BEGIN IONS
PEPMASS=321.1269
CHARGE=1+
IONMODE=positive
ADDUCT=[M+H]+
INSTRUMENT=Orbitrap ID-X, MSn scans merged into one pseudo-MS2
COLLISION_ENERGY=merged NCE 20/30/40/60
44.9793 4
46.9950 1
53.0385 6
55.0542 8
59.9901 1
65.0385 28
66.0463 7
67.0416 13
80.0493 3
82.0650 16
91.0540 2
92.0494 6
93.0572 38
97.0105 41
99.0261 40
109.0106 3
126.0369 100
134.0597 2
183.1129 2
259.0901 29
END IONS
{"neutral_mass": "320.1195", "formula": "C16H20N2O3S", "fragments": "259.0901 C14H15N2OS+, 126.0369 C6H8NS+, 109.0106 C6H5S+, 99.0261 C5H7S+, 97.0105 C5H5S+, 93.0572 C6H7N+, 92.0494 C6H6N+", "smiles": "Cc1ccccc1NC(=O)NCC(OCCO)c1cccs1"}
